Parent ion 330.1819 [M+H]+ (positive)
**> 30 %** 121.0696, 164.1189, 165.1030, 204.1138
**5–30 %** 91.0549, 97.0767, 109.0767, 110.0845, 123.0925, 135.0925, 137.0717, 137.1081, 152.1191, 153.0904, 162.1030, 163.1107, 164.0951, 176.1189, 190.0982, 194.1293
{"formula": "C18H23N3O3", "fragments": "204.1138 C11H14N3O+; 176.1189 C10H14N3+; 165.1030 C9H13N2O+; 164.1189 C9H14N3+; 162.1030 C9H12N3+; 137.0717 C7H9N2O+; 110.0845 C6H10N2+; 109.0767 C6H9N2+", "rdbe": "9", "groups": "amide, benzene ring, imidazole", "smiles": "CCn1ccnc1C1OCCC1NC(=O)COc1ccc(C)cc1", "instrument": "Bruker timsTOF Pro 2", "collision_energy": "40 eV", "ccs": "182.7"}
